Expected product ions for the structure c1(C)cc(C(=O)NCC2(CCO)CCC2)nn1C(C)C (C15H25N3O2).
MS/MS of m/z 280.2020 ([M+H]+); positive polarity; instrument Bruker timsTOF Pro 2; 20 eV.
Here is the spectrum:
mz[95.086]=6,
mz[109.040]=4,
mz[112.113]=16,
mz[150.103]=7,
mz[151.087]=92,
mz[168.114]=22,
mz[262.192]=13,
mz[280.203]=100
Ion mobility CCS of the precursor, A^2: 170.5
